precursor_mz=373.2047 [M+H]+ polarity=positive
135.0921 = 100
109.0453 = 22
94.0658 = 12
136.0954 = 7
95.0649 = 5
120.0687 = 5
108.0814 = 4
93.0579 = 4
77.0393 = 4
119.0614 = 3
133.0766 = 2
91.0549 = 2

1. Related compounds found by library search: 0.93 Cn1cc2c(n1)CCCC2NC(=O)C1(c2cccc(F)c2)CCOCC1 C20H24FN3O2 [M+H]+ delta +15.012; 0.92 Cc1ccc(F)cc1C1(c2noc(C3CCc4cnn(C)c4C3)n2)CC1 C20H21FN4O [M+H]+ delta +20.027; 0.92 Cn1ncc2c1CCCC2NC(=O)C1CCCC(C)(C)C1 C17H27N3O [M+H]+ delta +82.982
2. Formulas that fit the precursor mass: C17H26F2N4O3 (+0.3 ppm), C20H34ClO2P (-2.9 ppm), C20H25FN4O2 (+3.4 ppm), C15H25F5N4O (+6.9 ppm), C19H33ClN2OS (-7.5 ppm); 61 CHNOPSFCl formulas within 10 ppm
3. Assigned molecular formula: C20H25FN4O2
4. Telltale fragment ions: 109.0453 = fluorobenzyl
5. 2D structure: Cn1ncc2c1CCCC2NC(=O)NC(c1ccc(F)cc1)C1CCCO1
6. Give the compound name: 1-[(4-fluorophenyl)(oxolan-2-yl)methyl]-3-(1-methyl-4,5,6,7-tetrahydro-1H-indazol-4-yl)urea
7. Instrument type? Bruker timsTOF Pro 2
8. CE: 60 eV
9. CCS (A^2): 182.1
